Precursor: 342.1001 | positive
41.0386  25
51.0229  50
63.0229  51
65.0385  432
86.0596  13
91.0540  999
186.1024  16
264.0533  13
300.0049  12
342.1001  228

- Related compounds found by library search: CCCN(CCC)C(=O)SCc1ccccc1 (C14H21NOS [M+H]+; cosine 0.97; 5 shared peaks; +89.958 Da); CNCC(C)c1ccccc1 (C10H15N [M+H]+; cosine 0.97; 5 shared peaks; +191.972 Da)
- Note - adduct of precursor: [M+H]+
- Formula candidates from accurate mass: C18H16ClN3O2 (-0.8 ppm), C12H21Cl2F4NO (-2.4 ppm), C10H13FN9O2P (+4.2 ppm); 34 CHNOPSFCl formulas within 5 ppm
- Determine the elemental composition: C18H16ClN3O2
- Exercise: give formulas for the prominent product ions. 91.0540 C7H7+; 65.0385 C5H5+; 63.0229 C5H3+
- Do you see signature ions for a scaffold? 91.0540 = benzyl/tropylium
- Can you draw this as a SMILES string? O=C(COc1ccccc1Cl)Nc1cnn(Cc2ccccc2)c1
- MS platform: Orbitrap ID-X, MSn scans merged into one pseudo-MS2
- Energy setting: NCE 20/30/40/60 merged
